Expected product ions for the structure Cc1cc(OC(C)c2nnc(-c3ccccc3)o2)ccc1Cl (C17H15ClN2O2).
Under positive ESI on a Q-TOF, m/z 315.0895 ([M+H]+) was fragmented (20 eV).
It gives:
strong (>30%): 173.0715 174.0790 105.0338
medium (5-30%): 315.0900 117.0704
weak (<5%): 169.0420 115.0548
CCS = 176.0
